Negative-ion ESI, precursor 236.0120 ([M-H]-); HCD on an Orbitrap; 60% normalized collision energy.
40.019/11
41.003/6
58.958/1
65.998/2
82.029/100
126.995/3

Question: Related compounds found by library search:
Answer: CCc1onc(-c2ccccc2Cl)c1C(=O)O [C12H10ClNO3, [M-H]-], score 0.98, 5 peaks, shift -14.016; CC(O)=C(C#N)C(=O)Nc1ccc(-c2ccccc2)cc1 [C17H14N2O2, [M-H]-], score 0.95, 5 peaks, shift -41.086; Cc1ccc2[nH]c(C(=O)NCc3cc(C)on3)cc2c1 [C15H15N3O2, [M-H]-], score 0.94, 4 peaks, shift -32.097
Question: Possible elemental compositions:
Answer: C11H8ClNO3 (0.0 ppm), C10H8NO4P (+0.8 ppm), C9H10ClF2NS (+0.9 ppm), C9H4FN3O4 (+2.9 ppm), C7H6F3N3OS (+3.8 ppm); 13 CHNOPSFCl formulas within 5 ppm
Question: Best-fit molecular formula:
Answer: C11H8ClNO3
Question: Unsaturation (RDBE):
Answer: 8
Question: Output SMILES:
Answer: c1ccc(Cl)c(-c2noc(C)c2C(=O)O)c1
